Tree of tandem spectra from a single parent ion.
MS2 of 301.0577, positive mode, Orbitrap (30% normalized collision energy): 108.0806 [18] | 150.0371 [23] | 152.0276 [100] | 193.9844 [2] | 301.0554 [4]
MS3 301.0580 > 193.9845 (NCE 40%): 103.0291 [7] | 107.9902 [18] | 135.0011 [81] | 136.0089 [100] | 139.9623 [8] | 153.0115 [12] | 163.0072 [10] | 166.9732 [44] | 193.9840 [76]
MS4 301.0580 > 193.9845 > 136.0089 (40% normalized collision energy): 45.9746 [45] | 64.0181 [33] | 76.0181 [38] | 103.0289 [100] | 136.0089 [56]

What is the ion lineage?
C14H13N4S2+ -(C7H9N)-> C7H4N3S2+ -(CNS)-> C6H4N2S+
1. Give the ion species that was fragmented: [M+H]+
2. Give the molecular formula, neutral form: C14H12N4S2
3. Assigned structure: Cc1ccc(NC(=S)Nc2ccc3nsnc3c2)cc1
